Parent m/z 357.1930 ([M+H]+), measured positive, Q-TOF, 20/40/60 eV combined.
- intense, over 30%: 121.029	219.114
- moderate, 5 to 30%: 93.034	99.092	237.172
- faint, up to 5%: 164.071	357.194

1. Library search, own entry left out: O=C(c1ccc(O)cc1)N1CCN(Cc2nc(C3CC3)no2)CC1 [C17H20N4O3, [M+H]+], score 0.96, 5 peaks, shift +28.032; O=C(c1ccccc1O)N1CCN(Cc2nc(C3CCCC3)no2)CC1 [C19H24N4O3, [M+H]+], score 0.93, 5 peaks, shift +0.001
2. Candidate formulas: C16H33FO3S2 (+0.6 ppm), C19H24N4O3 (+2.5 ppm), C15H29FO8 (+3.0 ppm), C9H22F6N8 (-4.0 ppm), C17H21FN8 (-4.5 ppm); 48 CHNOPSFCl formulas within 10 ppm
3. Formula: C19H24N4O3
4. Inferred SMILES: c1(C(=O)N2CCN(Cc3nc(C4CCCC4)no3)CC2)ccc(O)cc1
